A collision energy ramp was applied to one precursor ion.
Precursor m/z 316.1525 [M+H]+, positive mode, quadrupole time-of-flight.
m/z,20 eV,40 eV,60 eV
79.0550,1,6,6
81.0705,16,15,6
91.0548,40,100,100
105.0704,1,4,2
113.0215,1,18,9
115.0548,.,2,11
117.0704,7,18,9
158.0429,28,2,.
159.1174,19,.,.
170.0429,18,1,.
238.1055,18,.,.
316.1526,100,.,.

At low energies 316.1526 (C16H21F3NO2+) dominates the spectrum; 91.0548 (C7H7+) does so at high energies.
FRAGMENTS: 238.1055 C10H15F3NO2+; 170.0429 C5H7F3NO2+; 159.1174 C12H15+; 158.0429 C4H7F3NO2+; 117.0704 C9H9+; 113.0215 C3H4F3O+; 91.0548 C7H7+; 81.0705 C6H9+
FORMULA: C16H20F3NO2
SMILES: O=C(COCC(F)(F)F)NCC1CCCC1c1ccccc1
